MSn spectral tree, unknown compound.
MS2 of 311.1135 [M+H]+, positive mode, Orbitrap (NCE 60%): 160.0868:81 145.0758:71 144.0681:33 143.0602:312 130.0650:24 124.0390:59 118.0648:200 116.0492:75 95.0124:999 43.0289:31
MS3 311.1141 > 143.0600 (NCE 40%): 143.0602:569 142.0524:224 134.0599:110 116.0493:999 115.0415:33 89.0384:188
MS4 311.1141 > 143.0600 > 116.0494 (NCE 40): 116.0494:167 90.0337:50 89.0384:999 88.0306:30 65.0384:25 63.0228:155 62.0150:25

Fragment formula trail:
C16H15N4O3+ -(C7H8N2O3)-> C9H7N2+ -(CHN)-> C8H6N+
FORMULA	C16H14N4O3
SMILES	c12ccccc1[nH]cc2C=NNC(=O)CNC(=O)c1ccco1
